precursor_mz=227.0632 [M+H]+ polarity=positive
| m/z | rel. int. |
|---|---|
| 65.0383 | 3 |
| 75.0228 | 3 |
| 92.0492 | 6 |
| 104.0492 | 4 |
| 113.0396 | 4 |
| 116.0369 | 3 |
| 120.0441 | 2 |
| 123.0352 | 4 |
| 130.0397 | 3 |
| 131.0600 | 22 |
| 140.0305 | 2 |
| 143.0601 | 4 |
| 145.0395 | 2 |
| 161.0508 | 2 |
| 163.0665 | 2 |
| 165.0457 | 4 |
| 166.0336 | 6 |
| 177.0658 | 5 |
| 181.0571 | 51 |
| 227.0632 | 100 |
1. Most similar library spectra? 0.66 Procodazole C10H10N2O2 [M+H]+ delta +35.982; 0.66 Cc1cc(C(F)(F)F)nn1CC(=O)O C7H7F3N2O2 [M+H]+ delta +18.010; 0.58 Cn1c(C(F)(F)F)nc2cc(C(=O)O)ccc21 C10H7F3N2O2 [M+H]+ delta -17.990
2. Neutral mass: 226.0554
3. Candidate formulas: C11H12FO2P (+0.1 ppm), C10H8F2N2O2 (+2.4 ppm), C7H9F3N2O3 (-2.7 ppm), C15H11Cl (+4.4 ppm); 8 CHNOPSFCl formulas within 5 ppm
4. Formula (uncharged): C10H8F2N2O2
5. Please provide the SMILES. Cn1c(C(F)(F)C(=O)O)nc2ccccc21
6. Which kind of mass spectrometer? Orbitrap ID-X, MSn scans merged into one pseudo-MS2
7. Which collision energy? merged NCE 15/20/40/45/60
